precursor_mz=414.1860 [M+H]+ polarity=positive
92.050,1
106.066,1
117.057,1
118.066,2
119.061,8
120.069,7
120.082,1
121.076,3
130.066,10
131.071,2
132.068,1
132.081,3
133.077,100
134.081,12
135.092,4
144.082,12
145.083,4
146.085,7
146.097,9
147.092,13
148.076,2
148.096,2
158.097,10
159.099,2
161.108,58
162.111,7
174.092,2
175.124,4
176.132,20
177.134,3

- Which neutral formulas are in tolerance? C22H27N3O3S (+3.4 ppm), C21H29ClFNO4 (+4.4 ppm), C14H26ClF2N7O3 (+8.1 ppm); 113 CHNOPSFCl formulas within 10 ppm
- Chemical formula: C22H27N3O3S
- Label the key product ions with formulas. 176.132 C11H16N2+; 161.108 C10H13N2+; 147.092 C9H11N2+; 144.082 C10H10N+; 133.077 C8H9N2+
- Inferred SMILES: c1ccc2c(c1)N(S(=O)(=O)c1ccc3c(c1)CCCN3C(C)=O)C(C)CCN2C
- Instrument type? Bruker timsTOF Pro 2
- CE: 60 eV
- CCS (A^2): 195.3
